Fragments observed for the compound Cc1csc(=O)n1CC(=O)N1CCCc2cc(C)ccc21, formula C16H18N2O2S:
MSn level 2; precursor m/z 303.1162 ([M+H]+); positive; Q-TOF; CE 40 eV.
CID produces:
MAJOR (over 30%):
100.022 [C4H6NS+]; 128.017 [C5H6NOS+]
MODERATE (5 to 30%):
73.011; 156.012 [C6H6NO2S+]
MINOR (up to 5%):
148.113 [C10H14N+]
